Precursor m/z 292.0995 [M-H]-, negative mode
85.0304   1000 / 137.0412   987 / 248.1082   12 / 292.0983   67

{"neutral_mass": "293.1063", "formula": "C15H16FNO4", "smiles": "O=C(O)C1(C(=O)N2CCOC(c3ccc(F)cc3)C2)CC1", "instrument": "Bruker timsTOF Pro 2", "collision_energy": "20 eV", "ccs": "166.0"}
